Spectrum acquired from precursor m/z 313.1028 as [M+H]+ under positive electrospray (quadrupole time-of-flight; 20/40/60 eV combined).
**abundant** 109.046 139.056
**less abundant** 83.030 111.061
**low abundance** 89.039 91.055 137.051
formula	C14H17FN2O3S
smiles	C=CCNC(=O)NC(=O)CSCc1cc(F)ccc1OC
